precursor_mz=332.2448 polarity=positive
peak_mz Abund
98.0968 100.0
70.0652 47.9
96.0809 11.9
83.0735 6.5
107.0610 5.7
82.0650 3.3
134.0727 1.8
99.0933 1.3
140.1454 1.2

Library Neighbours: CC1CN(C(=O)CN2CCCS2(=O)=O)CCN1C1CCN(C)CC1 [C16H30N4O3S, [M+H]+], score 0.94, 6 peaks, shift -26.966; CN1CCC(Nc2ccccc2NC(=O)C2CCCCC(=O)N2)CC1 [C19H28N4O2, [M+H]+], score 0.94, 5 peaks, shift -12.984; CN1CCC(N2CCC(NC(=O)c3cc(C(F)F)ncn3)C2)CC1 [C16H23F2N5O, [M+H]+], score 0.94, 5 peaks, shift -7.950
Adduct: [M+H]+
Candidate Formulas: C18H29N5O (+0.9 ppm), C15H30FN5O2 (-2.5 ppm), C16H34N3O2P (-4.0 ppm), C17H34ClN3O (-4.6 ppm), C18H34FNOS (+9.1 ppm); 9 CHNOPSFCl formulas within 10 ppm
Formula: C18H29N5O
Smiles: Cc1cc(C(=O)N2CCN(C3CCN(C)CC3)C(C)C2)nc(C)n1
Instrument: Bruker timsTOF Pro 2
Collision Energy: 60 eV
Ccs: 175.3
